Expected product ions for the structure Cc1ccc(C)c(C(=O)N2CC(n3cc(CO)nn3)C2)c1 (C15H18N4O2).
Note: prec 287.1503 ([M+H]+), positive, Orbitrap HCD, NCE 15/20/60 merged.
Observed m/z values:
ABUNDANT: 105.0696	133.0644
LESS ABUNDANT: 79.0539	123.0801	287.1505
LOW ABUNDANCE: 95.0489	103.0539
